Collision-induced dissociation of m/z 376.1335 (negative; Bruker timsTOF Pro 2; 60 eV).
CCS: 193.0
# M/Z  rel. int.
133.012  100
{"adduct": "[M+HCOO]-", "neutral_mass": "331.1354", "candidate_formulas": "C17H21N3O2S (-0.5 ppm), C9H25N5O4S2 (+1.5 ppm), C11H26ClN3O4S (+6.2 ppm), C11H19FN7O2P (+9.4 ppm); 53 CHNOPSFCl formulas within 10 ppm", "formula": "C17H21N3O2S", "smiles": "CNC(=O)CN1CCC(NC(=O)c2csc3ccccc23)CC1", "name": "N-{1-[(methylcarbamoyl)methyl]piperidin-4-yl}-1-benzothiophene-3-carboxamide"}
